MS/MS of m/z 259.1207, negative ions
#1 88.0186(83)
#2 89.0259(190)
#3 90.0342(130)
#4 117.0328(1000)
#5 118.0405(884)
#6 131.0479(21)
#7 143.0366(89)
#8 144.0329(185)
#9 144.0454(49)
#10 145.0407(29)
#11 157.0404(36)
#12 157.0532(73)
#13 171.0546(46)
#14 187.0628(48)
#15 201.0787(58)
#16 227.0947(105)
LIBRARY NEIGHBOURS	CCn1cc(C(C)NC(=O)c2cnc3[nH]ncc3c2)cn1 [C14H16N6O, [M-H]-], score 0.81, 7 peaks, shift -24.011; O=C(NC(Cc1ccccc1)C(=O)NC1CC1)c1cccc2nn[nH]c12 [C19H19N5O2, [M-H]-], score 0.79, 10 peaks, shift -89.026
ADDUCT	[M-H]-
NEUTRAL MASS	260.1273
FORMULA	C13H16N4O2
NEUTRAL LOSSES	CH4O (methanol) to 227.0947
SMILES	COCCN(C(=O)c1cccc2nn[nH]c12)C1CC1
NAME	N-cyclopropyl-N-(2-methoxyethyl)-1H-1,2,3-benzotriazole-7-carboxamide
INSTRUMENT	Bruker timsTOF Pro 2
COLLISION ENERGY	40 eV
CCS	169.0
